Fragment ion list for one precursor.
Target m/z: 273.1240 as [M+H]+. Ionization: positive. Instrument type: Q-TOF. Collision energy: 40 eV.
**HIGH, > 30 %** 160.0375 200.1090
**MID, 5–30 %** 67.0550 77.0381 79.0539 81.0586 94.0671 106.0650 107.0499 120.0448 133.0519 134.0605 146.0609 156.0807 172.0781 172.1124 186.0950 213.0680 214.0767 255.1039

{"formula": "C15H16N2O3", "groups": "carboxylic acid; amide; nitrile; benzene ring", "smiles": "Cc1ccc(C(=O)O)cc1NC(=O)C1(C#N)CCCC1"}
